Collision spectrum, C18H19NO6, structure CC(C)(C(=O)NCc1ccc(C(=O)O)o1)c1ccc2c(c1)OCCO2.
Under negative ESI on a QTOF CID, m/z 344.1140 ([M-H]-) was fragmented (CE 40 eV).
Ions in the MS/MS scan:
```text
• 300.124 = 10
• 274.109 = 64
• 230.083 = 4
• 202.050 = 2
• 177.093 = 82
• 175.076 = 26
• 151.077 = 100
• 150.068 = 7
• 149.097 = 4
• 149.061 = 36
• 135.083 = 2
• 135.045 = 3
• 133.065 = 3
• 123.082 = 3
• 122.025 = 2
• 121.066 = 12
• 109.029 = 4
• 106.043 = 3
• 96.045 = 5
```
CCS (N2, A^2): 179.7
